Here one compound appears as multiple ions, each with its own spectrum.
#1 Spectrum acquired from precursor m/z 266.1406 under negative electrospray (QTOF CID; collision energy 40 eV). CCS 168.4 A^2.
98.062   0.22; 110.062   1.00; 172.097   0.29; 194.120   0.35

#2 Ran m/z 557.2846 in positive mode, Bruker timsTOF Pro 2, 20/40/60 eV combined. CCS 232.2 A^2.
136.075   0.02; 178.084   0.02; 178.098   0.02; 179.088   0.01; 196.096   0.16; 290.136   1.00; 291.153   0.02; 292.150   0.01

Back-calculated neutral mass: 267.1479 from 266.1406 as [M-H]-; 267.1477 from 557.2846 as [2M+Na]+.
Formula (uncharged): C14H21NO4. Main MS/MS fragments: from the [M-H]- precursor, 194.120 C11H16NO2-; 172.097 C8H14NO3-; 110.062 C6H8NO-; 98.062 C5H8NO-. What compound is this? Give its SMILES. O=C(O)CCN(CC1CCCO1)C(=O)C1CC=CC1. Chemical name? 3-[1-(cyclopent-3-en-1-yl)-N-[(oxolan-2-yl)methyl]formamido]propanoic acid.
